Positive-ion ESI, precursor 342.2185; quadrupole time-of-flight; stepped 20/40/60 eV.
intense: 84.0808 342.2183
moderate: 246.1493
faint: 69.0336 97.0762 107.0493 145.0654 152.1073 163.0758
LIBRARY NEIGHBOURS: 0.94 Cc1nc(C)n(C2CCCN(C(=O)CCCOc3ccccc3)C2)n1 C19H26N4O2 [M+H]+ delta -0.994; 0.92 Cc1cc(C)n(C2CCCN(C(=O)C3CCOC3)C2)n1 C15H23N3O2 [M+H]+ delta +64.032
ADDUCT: [M+H]+
NEUTRAL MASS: 341.2103
CANDIDATE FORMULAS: C17H28FN3O3 (-0.7 ppm), C20H27N3O2 (+2.6 ppm), C17H28F5N (-8.7 ppm), C10H31N9S2 (-9.3 ppm); 29 CHNOPSFCl formulas within 10 ppm
FORMULA: C20H27N3O2
SMILES: CCc1nccn1C1CCCN(C(=O)CCCOc2ccccc2)C1
